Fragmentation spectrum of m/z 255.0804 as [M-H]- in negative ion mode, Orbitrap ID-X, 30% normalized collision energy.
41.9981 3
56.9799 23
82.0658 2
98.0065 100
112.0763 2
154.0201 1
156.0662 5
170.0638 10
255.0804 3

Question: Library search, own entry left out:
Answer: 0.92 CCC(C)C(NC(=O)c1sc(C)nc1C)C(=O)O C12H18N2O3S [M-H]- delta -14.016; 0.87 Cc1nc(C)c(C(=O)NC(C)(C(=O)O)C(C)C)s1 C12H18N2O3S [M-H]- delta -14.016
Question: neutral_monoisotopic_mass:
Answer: 256.0882
Question: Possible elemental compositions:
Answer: C9H18FO5P (+0.3 ppm), C14H12F4 (+0.6 ppm), C6H17ClN6OS (+1.4 ppm), C11H16N2O3S (-1.9 ppm); 14 CHNOPSFCl formulas within 5 ppm
Question: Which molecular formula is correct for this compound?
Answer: C11H16N2O3S
Question: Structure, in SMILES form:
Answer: Cc1ncc(C(=O)NC(CC(C)C)C(=O)O)s1
